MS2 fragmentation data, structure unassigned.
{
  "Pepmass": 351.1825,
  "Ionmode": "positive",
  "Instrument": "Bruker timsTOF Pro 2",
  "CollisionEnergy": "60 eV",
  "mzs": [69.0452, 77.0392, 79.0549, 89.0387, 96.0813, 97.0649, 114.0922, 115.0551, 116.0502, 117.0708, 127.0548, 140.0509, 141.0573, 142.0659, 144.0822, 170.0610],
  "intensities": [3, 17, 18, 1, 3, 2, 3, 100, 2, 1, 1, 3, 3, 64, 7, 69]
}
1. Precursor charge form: [M+H]+
2. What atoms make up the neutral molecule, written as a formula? C20H22N4O2
3. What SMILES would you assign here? O=C(NC1CC(Cn2cccn2)CC1O)c1c[nH]cc1-c1ccccc1
